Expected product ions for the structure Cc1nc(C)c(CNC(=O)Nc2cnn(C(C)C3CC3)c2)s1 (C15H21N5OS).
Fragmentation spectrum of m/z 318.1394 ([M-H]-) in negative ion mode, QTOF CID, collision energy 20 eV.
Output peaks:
{81.034(63); 112.023(428); 114.038(46); 126.002(486); 139.051(36); 141.049(913); 150.105(819); 234.076(29); 318.139(999)}
Collision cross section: 187.2
